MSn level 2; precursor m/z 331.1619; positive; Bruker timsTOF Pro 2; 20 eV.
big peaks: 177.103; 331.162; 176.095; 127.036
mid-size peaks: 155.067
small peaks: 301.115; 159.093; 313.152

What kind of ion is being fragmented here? [M+H]+. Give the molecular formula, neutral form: C19H20F2N2O. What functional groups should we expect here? lactam, aniline nitrogen, benzene ring, aryl fluoride. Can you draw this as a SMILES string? c1(F)ccc(F)c(C(CC)Nc2ccc3c(c2)CCCC(=O)N3)c1.
